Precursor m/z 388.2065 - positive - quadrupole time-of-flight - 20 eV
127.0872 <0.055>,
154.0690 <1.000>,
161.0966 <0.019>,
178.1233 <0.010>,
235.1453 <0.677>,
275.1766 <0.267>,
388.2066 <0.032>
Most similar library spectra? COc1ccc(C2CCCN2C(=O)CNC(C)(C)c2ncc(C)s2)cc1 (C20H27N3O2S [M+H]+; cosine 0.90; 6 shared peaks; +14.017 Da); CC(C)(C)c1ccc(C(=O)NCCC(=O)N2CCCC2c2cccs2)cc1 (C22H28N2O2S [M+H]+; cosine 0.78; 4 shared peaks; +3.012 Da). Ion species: [M+H]+. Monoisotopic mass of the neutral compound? 387.1980. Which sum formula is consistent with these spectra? C21H29N3O2S. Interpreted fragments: 275.1766 C16H23N2O2+; 235.1453 C13H19N2O2+; 154.0690 C8H12NS+. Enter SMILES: COc1ccc(C2CCCN2C(=O)CNC(C)(C)c2nc(C)c(C)s2)cc1.
